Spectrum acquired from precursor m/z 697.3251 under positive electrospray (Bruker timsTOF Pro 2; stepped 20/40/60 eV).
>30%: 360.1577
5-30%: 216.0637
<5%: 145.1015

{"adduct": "[2M+Na]+", "formula": "C21H23NO3", "smiles": "CC1(NC(=O)CCc2ccccc2C(=O)O)CCCc2ccccc21"}
